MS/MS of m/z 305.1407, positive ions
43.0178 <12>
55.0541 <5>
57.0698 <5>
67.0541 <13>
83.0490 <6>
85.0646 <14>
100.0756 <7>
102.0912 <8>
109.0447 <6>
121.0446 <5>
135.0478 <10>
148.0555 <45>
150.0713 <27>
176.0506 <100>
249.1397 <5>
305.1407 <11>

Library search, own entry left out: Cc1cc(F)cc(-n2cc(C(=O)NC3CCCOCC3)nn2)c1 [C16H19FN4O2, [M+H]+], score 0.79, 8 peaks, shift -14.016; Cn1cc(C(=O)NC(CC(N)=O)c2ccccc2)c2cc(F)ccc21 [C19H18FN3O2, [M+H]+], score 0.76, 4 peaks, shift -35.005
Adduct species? [M+H]+
Mass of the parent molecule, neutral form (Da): 304.1336
Neutral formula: C15H17FN4O2
What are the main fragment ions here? 109.0447 C7H6F+, 102.0912 C5H12NO+, 100.0756 C5H10NO+, 85.0646 C5H9O+, 83.0490 C5H7O+, 67.0541 C5H7+, 57.0698 C4H9+, 43.0178 C2H3O+
Which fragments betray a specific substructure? 109.0447 = fluorobenzyl; 57.0698 = butyl cation
Double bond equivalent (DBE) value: 9
What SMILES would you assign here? Cc1cc(F)ccc1-n1cc(C(=O)NCC2CCCO2)nn1
Instrument: Orbitrap ID-X
Energy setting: NCE 20/30/60 merged
